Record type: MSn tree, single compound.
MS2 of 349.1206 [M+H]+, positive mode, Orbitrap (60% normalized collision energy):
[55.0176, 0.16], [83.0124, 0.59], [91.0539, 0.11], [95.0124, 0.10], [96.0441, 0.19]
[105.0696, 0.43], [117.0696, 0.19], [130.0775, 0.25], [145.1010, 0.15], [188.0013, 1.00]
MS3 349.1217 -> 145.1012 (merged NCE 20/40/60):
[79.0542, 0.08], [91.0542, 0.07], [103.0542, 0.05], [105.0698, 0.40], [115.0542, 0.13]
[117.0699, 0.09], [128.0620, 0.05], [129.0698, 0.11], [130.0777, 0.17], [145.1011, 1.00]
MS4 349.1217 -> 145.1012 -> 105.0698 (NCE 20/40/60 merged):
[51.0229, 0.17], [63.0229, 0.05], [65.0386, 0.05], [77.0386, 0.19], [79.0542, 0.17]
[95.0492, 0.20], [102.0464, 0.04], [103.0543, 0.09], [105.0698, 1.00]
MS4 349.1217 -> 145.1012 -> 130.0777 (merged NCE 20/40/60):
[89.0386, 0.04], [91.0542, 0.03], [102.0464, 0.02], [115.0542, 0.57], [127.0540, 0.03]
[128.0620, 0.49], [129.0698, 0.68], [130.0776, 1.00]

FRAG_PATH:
C17H21N2O4S+ -(C6H8N2O4S)-> C11H13+ -(C3H4)-> C8H9+
C17H21N2O4S+ -(C6H8N2O4S)-> C11H13+ -(CH3)-> C10H10+
Q: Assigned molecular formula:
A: C17H20N2O4S
Q: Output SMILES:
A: CNS(=O)(=O)c1cc(C(=O)N2CCC(c3ccccc3C)C2)co1
